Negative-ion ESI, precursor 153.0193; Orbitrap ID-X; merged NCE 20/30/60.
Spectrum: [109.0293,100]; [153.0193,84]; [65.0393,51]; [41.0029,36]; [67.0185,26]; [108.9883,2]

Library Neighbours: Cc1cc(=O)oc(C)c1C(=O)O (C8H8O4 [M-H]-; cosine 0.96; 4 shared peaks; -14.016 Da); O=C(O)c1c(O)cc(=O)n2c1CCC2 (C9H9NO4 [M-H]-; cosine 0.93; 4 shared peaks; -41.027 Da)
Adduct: [M-H]-
Neutral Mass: 154.0266
Formula: C7H6O4
Precursor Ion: C7H5O4-
Groups: carboxylic acid, phenol, benzene ring
Smiles: O=C(O)c1ccc(O)cc1O
Name: 2,4-dihydroxybenzoic acid
Reported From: Olea europaea
